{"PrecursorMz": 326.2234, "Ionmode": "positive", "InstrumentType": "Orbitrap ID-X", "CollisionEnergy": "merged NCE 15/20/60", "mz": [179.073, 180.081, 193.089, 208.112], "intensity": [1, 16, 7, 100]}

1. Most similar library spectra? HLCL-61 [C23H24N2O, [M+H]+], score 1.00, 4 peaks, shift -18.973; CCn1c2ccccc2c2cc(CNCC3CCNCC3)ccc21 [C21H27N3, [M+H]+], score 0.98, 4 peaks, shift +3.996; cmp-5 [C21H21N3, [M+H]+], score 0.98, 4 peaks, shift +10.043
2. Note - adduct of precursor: [M+H]+
3. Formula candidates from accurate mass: C12H29ClFN7 (+1.3 ppm), C20H27N3O (+2.2 ppm), C10H25F2N9O (+3.4 ppm), C10H28FN9S (-3.4 ppm), C12H31N5O3S (+4.2 ppm); 9 CHNOPSFCl formulas within 5 ppm
4. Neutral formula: C20H27N3O
5. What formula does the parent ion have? C20H28N3O+
6. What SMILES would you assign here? CCn1c2ccccc2c2cc(CNCCNCC(C)O)ccc21
